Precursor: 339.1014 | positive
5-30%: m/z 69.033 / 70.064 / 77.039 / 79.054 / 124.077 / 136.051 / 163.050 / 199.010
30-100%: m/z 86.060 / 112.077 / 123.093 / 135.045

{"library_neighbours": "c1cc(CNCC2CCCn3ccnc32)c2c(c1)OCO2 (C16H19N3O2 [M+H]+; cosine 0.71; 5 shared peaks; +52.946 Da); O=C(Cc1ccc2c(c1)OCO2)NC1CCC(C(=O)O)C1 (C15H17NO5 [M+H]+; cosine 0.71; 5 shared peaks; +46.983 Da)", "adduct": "[M+H]+", "neutral_mass": "338.0936", "candidate_formulas": "C14H24FO2PS2 (+0.6 ppm), C15H18N2O5S (+1.4 ppm), C14H21F2O3PS (+7.1 ppm); 93 CHNOPSFCl formulas within 10 ppm", "formula": "C15H18N2O5S", "fragments": "135.045 C8H7O2+; 123.093 C7H11N2+; 112.077 C6H10NO+; 86.060 C4H8NO+; 79.054 C6H7+", "diagnostic_ions": "77.039 = phenyl; 70.064 = pyrrolinium (proline/pyrrolidine immonium)", "groups": "carboxylic acid, lactam, sulfonamide, benzene ring", "smiles": "O=S(=O)(c1ccc(C(=O)O)c(C)c1)N1CC(N2CCCC2=O)C1", "instrument": "Bruker timsTOF Pro 2", "collision_energy": "40 eV", "ccs": "176.8"}
